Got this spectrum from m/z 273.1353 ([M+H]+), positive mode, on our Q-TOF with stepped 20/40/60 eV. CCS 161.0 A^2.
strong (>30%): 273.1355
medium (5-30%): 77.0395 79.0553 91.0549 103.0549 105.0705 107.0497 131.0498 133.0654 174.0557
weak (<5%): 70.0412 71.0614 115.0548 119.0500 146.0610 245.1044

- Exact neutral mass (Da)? 272.1273
- Formula, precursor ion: C14H17N4O2+
- Fragment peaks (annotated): 133.0654 C9H9O+; 107.0497 C7H7O+; 105.0705 C8H9+
- Peak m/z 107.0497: C7H7O+
- Molecular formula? C14H16N4O2
- Equivalents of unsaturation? 9
- Structural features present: amide, benzene ring
- Structural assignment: CCn1nncc1C(=O)NCC1Cc2ccccc2O1
